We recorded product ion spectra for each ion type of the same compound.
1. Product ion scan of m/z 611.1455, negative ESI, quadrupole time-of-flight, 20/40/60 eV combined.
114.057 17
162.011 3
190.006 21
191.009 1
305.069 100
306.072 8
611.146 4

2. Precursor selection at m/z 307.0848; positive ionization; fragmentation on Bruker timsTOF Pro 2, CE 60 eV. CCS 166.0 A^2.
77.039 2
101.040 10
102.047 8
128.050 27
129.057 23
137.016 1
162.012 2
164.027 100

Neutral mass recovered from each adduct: 306.0764 from 611.1455 as [2M-H]-, 306.0775 from 307.0848 as [M+H]+.
FORMULA: C15H15ClN2O3
FRAGMENTS: from the [M+H]+ precursor, 164.027 C9H7ClN+; 129.057 C9H7N+; 128.050 C9H6N+; 101.040 C8H5+
SMILES: O=C(Cc1c[nH]c2ccc(Cl)cc12)NCC1(C(=O)O)CC1
